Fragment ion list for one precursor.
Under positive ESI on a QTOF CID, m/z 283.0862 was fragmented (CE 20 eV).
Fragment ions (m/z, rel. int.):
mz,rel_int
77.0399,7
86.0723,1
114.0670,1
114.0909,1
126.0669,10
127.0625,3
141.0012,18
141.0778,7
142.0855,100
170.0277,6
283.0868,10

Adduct [M+H]+ -> M = 283.0862 - 1.0073 = 282.0789 Da
Exam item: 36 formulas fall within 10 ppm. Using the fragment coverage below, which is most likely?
C11H14N4O3S +0.9 ppm, 100%
C8H15FN4O4S -3.1 ppm, 100%
C8H12F2N4O5 +4.8 ppm, 100%
C9H19N2O4PS -4.9 ppm, 100%
Coverage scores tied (C11H14N4O3S, C8H12F2N4O5); formula set to C11H14N4O3S (+0.9 ppm, RDBE 7).
Sub-formulas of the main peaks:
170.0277 C7H8NO2S+, loss of C4H7N3O
141.0778 C5H9N4O+, loss of C6H6O2S
141.0012 C6H5O2S+, loss of C5H10N4O
126.0669 C5H8N3O+, loss of C6H7NO2S
77.0399 C6H5+, loss of C5H10N4O3S; phenyl
So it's CN(C)c1noc(CNS(=O)(=O)c2ccccc2)n1, which fits C11H14N4O3S.
